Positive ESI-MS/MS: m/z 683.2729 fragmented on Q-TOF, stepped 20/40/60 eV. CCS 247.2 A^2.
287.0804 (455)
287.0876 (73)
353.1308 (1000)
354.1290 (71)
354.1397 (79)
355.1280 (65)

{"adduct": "[2M+Na]+", "neutral_mass": "330.1402", "formula": "C18H22N2O2S", "precursor_ion": "C36H44N4NaO4S2+"}
